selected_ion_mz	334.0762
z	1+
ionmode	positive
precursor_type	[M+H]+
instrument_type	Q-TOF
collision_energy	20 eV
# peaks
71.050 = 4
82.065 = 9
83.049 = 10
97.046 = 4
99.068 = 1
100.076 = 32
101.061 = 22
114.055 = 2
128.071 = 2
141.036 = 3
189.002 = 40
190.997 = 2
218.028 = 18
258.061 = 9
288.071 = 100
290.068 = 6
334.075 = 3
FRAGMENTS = 288.071 C12H15FNO4S+, 218.028 C8H9FNO3S+, 189.002 C7H6FO3S+, 101.061 C5H9O2+, 100.076 C5H10NO+
FORMULA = C13H16FNO6S
GROUPS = carboxylic acid, methoxy, sulfonamide, benzene ring, aryl fluoride
SMILES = COc1ccc(F)cc1S(=O)(=O)NC(C(=O)O)C1CCOC1
